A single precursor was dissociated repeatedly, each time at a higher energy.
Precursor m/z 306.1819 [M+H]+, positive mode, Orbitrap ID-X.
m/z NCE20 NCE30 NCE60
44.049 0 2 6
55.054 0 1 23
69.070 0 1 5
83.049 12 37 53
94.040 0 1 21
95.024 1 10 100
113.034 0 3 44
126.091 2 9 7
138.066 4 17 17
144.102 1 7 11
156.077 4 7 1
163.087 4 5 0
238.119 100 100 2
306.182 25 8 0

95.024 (C4H3N2O+) becomes the base peak at high energy, while 238.119 (C11H16N3O3+) holds that role at low energy.
- Annotated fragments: 238.119 C11H16N3O3+; 144.102 C7H14NO2+; 138.066 C6H8N3O+; 95.024 C4H3N2O+; 94.040 C4H4N3+; 83.049 C5H7O+; 55.054 C4H7+
- What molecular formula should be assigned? C16H23N3O3
- SMILES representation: O=C(c1ccnn1C1CCCC1)N1CCOCC12CCOC2
